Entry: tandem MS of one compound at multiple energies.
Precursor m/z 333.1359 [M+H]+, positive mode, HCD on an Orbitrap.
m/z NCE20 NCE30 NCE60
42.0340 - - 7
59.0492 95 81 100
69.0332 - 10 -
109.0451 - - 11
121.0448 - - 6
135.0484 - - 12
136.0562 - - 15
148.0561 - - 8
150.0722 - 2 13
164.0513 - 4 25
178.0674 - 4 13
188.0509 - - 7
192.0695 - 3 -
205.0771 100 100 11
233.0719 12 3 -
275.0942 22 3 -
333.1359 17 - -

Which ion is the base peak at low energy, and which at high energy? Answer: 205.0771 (C11H10FN2O+) and 59.0492 (C3H7O+), respectively.
FRAGMENTS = 275.0942 C13H12FN4O2+; 233.0719 C12H10FN2O2+; 205.0771 C11H10FN2O+; 109.0451 C7H6F+; 59.0492 C3H7O+
FORMULA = C16H17FN4O3
SMILES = COC(C)c1noc(COc2ccc(F)cc2-c2ccnn2C)n1
